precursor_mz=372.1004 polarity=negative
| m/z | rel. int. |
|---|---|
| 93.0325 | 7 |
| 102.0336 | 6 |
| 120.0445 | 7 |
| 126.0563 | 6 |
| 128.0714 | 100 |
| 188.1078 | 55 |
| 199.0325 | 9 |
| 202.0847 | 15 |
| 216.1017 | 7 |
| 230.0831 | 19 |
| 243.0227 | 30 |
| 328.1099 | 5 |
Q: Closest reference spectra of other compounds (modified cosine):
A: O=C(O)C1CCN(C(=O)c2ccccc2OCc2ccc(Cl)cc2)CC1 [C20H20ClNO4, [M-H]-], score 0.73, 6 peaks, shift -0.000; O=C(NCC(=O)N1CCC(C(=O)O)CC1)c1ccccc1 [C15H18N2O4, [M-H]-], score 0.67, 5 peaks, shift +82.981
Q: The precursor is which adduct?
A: [M-H]-
Q: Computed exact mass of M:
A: 373.1081
Q: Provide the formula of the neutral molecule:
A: C20H20ClNO4
Q: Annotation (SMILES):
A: O=C(O)C1CCN(C(=O)c2ccccc2OCc2ccccc2Cl)CC1
Q: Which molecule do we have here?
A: 1-{2-[(2-chlorophenyl)methoxy]benzoyl}piperidine-4-carboxylic acid
Q: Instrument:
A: Bruker timsTOF Pro 2
Q: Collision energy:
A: 40 eV
Q: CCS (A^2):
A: 198.9
